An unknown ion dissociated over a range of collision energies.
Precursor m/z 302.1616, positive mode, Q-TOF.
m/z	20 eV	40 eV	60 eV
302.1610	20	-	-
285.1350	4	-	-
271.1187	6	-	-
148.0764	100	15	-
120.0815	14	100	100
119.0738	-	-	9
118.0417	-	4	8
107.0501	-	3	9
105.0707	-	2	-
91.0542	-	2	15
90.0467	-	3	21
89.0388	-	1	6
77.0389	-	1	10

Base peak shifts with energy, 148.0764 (C9H10NO+) first, then 120.0815 (C8H10N+) at the top of the ramp.
{"adduct": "[M+H]+", "fragments": "148.0764 C9H10NO+; 120.0815 C8H10N+; 91.0542 C7H7+; 90.0467 C7H6+; 77.0389 C6H5+", "formula": "C15H19N5O2", "smiles": "CCCc1nc(C(N)=O)nn1Cc1ccc(C(=O)NC)cc1"}
